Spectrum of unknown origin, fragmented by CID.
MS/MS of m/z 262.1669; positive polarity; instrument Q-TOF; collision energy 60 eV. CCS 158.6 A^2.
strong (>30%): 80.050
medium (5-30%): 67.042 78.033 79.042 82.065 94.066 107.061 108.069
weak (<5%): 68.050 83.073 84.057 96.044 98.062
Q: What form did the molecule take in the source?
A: [M+H]+
Q: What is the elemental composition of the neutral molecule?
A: C13H19N5O
Q: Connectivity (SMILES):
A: C1(OC)CN(Cc2cc[nH]c2)CC1c1cn(C)nn1
